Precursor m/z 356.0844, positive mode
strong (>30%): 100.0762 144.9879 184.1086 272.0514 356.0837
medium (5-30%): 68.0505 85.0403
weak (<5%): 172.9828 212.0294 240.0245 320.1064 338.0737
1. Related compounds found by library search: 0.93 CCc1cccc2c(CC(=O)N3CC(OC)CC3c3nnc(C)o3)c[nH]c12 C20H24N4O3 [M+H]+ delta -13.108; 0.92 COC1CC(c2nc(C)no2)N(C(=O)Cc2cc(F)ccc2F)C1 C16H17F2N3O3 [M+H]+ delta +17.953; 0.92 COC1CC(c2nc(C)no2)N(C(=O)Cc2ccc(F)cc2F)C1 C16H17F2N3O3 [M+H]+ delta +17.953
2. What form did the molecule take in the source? [M+H]+
3. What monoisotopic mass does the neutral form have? 355.0757
4. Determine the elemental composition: C15H18ClN3O3S
5. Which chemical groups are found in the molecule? amide, methoxy, pyrrolidine, thiophene, aryl chloride
6. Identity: 2-(5-chlorothiophen-2-yl)-1-[(2R,4S)-4-methoxy-2-(5-methyl-1,3,4-oxadiazol-2-yl)pyrrolidin-1-yl]propan-1-one
7. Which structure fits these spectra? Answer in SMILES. COC1CC(c2nnc(C)o2)N(C(=O)C(C)c2ccc(Cl)s2)C1
8. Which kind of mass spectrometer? Bruker timsTOF Pro 2
9. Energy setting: 20 eV
